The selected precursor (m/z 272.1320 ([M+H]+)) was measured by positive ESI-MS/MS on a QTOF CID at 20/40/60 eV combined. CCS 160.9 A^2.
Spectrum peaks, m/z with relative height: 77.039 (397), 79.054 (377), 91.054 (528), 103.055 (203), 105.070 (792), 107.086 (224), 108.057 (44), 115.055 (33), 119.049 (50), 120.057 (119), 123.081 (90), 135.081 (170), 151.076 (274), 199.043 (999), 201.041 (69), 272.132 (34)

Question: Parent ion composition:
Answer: C13H22NO3S+
Question: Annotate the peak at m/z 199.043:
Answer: C9H11O3S+
Question: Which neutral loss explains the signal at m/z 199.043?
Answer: C4H11N
Question: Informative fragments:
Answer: 77.039 = phenyl
Question: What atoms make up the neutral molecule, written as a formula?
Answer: C13H21NO3S
Question: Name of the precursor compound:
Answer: 2-methoxy-4,5-dimethyl-N-(2-methylpropyl)benzene-1-sulfonamide
Question: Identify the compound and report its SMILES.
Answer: COc1cc(C)c(C)cc1S(=O)(=O)NCC(C)C
